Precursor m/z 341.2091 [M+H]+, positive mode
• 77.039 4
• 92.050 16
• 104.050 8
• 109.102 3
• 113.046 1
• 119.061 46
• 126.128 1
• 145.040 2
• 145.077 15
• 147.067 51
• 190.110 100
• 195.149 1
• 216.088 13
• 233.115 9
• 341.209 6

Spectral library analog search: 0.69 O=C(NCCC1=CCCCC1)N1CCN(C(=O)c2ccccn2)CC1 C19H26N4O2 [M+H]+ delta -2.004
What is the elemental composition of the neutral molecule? C18H24N6O
Which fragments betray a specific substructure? 77.039 = phenyl
Structure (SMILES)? CC(NC(=O)NCCC1=CCCCC1)c1nnnn1-c1ccccc1
What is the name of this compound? 1-[2-(cyclohex-1-en-1-yl)ethyl]-3-[1-(1-phenyl-1H-1,2,3,4-tetrazol-5-yl)ethyl]urea
Which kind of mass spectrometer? Bruker timsTOF Pro 2
Which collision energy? 20/40/60 eV combined
Collision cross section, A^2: 187.1
